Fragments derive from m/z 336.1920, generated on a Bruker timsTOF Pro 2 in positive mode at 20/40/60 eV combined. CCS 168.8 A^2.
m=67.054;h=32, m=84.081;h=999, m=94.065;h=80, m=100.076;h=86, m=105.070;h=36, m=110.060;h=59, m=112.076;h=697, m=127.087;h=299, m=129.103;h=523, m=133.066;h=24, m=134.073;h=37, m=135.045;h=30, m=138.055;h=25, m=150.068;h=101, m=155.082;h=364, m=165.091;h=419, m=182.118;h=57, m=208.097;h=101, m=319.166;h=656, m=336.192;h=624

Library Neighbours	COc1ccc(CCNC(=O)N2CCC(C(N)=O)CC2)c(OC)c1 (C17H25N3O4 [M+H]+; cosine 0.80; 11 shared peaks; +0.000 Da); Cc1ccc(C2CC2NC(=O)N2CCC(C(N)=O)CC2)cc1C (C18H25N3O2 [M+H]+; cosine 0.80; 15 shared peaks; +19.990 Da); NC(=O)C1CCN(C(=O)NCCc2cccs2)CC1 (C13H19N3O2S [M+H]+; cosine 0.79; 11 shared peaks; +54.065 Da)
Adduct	[M+H]+
Formula	C17H25N3O4
Neutral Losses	H3N (ammonia) to 319.166
Rdbe	7
Smiles	COc1ccc(CCNC(=O)N2CCCC(C(N)=O)C2)cc1OC
